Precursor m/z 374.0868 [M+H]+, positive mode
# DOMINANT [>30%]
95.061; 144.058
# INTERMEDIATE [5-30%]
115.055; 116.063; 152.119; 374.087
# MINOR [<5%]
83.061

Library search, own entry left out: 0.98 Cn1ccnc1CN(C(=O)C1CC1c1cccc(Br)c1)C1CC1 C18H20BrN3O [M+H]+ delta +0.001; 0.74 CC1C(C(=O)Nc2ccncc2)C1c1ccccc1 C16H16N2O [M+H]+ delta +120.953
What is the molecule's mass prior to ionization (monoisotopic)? 373.0790
Composition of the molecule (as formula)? C18H20BrN3O
Report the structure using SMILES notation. O=C(C1CC1c1ccc(Br)cc1)N(Cc1nccn1C)C1CC1
Which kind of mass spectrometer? Bruker timsTOF Pro 2
CE: 20/40/60 eV combined
Collision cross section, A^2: 186.5
